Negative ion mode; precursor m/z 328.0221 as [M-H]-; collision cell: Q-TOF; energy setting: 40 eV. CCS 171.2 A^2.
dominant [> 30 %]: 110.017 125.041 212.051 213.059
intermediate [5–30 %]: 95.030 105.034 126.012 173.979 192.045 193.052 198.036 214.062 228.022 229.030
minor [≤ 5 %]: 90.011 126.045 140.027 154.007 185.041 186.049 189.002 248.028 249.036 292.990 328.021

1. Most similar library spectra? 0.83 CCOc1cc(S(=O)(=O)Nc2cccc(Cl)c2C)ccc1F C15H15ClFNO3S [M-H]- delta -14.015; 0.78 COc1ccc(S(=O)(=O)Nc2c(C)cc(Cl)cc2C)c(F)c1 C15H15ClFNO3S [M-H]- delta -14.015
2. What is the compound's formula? C14H13ClFNO3S
3. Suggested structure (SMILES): COc1ccc(S(=O)(=O)Nc2ccc(Cl)cc2C)c(F)c1
